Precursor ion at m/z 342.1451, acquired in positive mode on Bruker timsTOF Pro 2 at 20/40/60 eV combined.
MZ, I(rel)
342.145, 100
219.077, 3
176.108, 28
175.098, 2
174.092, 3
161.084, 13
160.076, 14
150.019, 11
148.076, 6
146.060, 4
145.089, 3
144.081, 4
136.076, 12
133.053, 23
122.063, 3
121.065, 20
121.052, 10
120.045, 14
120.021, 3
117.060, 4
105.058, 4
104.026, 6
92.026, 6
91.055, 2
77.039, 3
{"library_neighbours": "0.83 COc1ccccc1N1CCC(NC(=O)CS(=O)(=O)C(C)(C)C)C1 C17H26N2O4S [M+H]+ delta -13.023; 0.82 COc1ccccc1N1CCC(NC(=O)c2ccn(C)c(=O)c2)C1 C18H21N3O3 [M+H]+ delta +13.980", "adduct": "[M+H]+", "neutral_mass": "341.1376", "formula": "C18H19N3O4", "smiles": "COc1ccccc1N1CCC(NC(=O)c2ccc([N+](=O)[O-])cc2)C1"}
